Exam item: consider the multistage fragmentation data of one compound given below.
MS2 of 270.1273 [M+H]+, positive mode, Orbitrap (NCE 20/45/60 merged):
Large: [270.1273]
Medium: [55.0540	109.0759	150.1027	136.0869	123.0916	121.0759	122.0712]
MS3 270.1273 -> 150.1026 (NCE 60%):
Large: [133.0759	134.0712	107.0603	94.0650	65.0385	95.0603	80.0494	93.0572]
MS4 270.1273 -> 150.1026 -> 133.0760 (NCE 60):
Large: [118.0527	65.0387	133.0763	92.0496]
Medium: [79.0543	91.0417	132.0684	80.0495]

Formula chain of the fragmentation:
C12H20N3O2S+ -(C4H8O2S)-> C8H12N3+ -(H3N)-> C8H9N2+
{"formula": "C12H19N3O2S", "smiles": "C=CCCS(=O)(=O)N1CCCc2c(cnn2C)C1"}
